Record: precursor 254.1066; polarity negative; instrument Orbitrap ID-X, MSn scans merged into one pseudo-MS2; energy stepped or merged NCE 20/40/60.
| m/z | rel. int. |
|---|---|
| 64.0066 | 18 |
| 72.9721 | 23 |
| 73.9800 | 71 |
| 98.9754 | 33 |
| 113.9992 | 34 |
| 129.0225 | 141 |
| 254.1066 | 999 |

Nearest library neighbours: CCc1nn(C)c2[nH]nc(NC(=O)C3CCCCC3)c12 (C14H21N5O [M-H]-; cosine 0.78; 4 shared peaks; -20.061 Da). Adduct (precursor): [M-H]-. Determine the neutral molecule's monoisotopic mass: 255.1138. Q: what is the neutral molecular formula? C12H18ClN3O. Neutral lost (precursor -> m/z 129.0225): C7H11NO. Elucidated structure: CCc1n[nH]c(C(=O)N2CCCCCC2)c1Cl.
